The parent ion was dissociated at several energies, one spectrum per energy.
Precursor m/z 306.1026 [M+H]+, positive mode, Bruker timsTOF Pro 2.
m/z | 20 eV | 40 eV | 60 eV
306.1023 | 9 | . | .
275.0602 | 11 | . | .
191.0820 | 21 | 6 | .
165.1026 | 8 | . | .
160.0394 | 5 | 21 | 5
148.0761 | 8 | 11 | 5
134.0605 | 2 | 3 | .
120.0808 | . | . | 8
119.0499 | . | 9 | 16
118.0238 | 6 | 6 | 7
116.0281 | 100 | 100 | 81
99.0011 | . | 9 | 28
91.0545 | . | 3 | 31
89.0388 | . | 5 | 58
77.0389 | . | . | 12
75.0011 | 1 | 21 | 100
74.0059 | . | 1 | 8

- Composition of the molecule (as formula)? C13H15N5O2S
- Canonical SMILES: CNC(=O)c1cccc(CNC(=O)Nc2nnc(C)s2)c1
